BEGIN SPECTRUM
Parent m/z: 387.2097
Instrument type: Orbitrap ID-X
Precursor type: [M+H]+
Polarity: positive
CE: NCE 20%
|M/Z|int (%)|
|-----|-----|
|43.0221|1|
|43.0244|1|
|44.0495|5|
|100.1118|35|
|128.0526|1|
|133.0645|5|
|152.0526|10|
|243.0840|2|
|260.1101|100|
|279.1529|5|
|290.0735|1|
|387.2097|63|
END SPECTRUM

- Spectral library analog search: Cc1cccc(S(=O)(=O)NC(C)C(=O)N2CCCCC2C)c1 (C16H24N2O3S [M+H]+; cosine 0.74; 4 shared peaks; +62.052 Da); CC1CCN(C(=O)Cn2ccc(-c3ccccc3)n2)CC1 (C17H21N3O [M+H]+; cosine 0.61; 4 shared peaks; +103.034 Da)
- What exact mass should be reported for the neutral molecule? 386.2028
- Formulas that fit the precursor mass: C12H28F2N8O2S (+0.1 ppm), C22H30N2O2S (-1.0 ppm), C17H31ClN6S (+1.2 ppm), C14H29ClF2N6O2 (+4.1 ppm), C16H35ClN2O4S (+4.7 ppm); 35 CHNOPSFCl formulas within 5 ppm
- Suggest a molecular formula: C22H30N2O2S
- Fragmentation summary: 279.1529 C15H23N2OS+; 260.1101 C15H18NOS+; 152.0526 C8H10NS+; 100.1118 C6H14N+; 44.0495 C2H6N+
- Name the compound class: Carboxylic acids and derivatives / Amino acids, peptides, and analogues
- Suggested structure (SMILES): CCC(C)CNCC(=O)N1CCc2sccc2C1COc1cccc(C)c1
- What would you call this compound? RU-SKI 43
